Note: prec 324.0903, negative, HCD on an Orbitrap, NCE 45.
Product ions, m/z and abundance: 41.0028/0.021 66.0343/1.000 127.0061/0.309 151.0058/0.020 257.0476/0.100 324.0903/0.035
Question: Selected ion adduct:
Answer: [M-H]-
Question: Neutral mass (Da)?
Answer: 325.0982
Question: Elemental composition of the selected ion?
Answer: C18H15ClN3O-
Question: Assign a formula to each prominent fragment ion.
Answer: 257.0476 C14H10ClN2O-; 66.0343 C4H4N-
Question: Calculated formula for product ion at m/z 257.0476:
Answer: C14H10ClN2O-
Question: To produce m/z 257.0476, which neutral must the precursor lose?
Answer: C4H5N
Question: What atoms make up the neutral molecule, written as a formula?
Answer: C18H16ClN3O
Question: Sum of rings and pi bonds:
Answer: 12
Question: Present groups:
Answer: amide, benzene ring, pyridine, aryl chloride
Question: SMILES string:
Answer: O=C(CC(c1ccccc1)n1cccc1)Nc1ccc(Cl)nc1
Question: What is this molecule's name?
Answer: EiM08-39230
